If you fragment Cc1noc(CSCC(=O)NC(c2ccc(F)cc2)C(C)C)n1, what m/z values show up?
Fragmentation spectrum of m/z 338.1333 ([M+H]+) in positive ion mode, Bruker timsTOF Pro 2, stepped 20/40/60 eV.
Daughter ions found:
+ [0-5%]: 83.029
++ [5-30%]: 123.061 143.028 171.023 188.050
+++ [30-100%]: 109.045 151.093
